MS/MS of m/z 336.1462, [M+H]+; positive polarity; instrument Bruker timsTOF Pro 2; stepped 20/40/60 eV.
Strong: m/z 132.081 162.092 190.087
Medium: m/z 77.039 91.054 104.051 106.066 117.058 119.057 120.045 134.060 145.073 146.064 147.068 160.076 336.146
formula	C18H17N5O2
smiles	c1cccc2c1N(C(=O)C(C)n1nnc(-c3ccccc3)n1)CCO2
